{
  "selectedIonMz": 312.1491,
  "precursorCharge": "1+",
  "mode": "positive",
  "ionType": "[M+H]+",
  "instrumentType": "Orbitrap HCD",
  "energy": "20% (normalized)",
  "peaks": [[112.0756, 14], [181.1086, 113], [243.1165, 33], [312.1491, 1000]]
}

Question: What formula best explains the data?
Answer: C13H21N5O2S
Question: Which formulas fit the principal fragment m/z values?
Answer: 243.1165 C11H19N2O2S+; 181.1086 C8H13N4O+
Question: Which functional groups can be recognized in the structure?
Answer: amide, tertiary amine, thioether, morpholine
Question: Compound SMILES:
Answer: O=C(C1CN(CCn2nccn2)CCO1)N1CCSCC1
